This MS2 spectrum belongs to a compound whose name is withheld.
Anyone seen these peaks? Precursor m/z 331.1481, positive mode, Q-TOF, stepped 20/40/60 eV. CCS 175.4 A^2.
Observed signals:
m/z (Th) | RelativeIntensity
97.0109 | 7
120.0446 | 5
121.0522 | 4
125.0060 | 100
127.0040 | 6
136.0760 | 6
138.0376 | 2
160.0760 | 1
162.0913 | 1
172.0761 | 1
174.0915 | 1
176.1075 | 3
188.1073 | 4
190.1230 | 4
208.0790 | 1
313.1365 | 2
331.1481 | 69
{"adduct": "[M+H]+", "formula": "C18H22N2O2S", "smiles": "c1ccc(N2CCC(CNC(=O)c3sccc3C)C2)c(OC)c1"}
